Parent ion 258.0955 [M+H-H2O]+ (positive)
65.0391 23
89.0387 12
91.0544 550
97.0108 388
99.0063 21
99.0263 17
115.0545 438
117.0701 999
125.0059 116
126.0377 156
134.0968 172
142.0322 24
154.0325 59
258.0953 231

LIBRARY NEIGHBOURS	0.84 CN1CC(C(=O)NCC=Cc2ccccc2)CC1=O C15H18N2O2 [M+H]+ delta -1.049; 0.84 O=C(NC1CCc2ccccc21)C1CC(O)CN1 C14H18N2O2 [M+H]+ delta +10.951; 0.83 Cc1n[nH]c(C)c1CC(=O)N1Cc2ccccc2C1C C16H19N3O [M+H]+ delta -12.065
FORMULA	C15H17NO2S
FRAGMENTS	134.0968 C9H12N+; 117.0701 C9H9+; 115.0545 C9H7+; 97.0108 C5H5S+; 91.0544 C7H7+
SMILES	O=C(Cc1cccs1)NCC(O)Cc1ccccc1
INSTRUMENT	Bruker timsTOF Pro 2
COLLISION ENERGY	stepped 20/40/60 eV
CCS	155.2
